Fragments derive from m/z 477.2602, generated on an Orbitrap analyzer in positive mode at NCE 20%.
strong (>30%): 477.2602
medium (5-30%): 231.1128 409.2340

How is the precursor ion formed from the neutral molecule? [M+H]+. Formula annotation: C26H32N6O3. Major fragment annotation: 409.2340 C22H29N6O2+, 231.1128 C13H15N2O2+. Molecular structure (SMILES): NC(=O)C1CCCN(c2ccc(C(=O)Nc3ccc(N4CCN(C(=O)C5CC5)CC4)nc3)cc2)C1.
